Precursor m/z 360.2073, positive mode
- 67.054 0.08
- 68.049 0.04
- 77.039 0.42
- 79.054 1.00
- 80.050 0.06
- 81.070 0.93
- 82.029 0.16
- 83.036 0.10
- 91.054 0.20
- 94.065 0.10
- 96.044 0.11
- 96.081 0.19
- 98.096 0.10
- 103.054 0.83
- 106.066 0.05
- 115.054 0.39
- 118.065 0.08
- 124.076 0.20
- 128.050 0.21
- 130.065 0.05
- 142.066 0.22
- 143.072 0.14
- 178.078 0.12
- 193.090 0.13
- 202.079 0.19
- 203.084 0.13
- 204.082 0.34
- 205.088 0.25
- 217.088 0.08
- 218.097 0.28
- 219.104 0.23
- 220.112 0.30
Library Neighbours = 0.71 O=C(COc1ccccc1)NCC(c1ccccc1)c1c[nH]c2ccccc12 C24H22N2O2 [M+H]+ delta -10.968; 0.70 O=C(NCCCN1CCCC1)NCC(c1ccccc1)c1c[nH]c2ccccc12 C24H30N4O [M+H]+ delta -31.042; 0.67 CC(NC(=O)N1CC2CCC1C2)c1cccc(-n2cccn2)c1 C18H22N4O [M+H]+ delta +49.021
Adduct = [M+H]+
Formula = C23H25N3O
Fragments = 220.112 C16H14N+; 218.097 C16H12N+; 204.082 C15H10N+; 115.054 C9H7+; 103.054 C8H7+; 81.070 C6H9+; 79.054 C6H7+; 77.039 C6H5+
Smiles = O=C(NCC(c1ccccc1)c1c[nH]c2ccccc12)N1CCC2(CC2)C1
Instrument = Bruker timsTOF Pro 2
Collision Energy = 60 eV
Ccs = 187.9
